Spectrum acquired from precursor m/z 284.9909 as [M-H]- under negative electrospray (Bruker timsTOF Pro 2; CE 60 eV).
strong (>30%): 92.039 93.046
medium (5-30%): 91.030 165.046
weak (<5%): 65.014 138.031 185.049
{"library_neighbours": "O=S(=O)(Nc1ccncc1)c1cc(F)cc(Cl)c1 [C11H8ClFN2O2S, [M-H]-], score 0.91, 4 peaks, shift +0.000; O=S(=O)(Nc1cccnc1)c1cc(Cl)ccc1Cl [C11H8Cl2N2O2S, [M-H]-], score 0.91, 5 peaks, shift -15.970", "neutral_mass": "285.9979", "formula": "C11H8ClFN2O2S", "smiles": "O=S(=O)(Nc1ccncc1)c1cccc(Cl)c1F"}
